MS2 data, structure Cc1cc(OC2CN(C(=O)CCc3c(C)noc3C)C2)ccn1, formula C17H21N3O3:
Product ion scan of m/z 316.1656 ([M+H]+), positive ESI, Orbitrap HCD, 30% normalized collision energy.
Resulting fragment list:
strong (>30%): 152.0704 110.0598
medium (5-30%): 316.1652 151.0863 56.0494
weak (<5%): 207.1127
